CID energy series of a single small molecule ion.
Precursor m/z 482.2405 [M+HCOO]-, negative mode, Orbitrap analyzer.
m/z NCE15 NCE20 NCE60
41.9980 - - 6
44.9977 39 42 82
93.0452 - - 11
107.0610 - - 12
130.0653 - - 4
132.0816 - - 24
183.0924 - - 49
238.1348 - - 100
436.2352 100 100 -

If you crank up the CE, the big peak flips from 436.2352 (C24H30N5O3-) to 238.1348 (C15H16N3-).
fragments	436.2352 C24H30N5O3-; 238.1348 C15H16N3-; 132.0816 C9H10N-; 107.0610 C6H7N2-; 93.0452 C5H5N2-; 44.9977 CHO2-
formula	C24H31N5O3
name	ETHYL 4-[2-(3-PHENYLPIPERAZIN-1-YL)PYRIDINE-4-AMIDO]PIPERIDINE-1-CARBOXYLATE
smiles	CCOC(=O)N1CCC(NC(=O)c2ccnc(N3CCNC(c4ccccc4)C3)c2)CC1
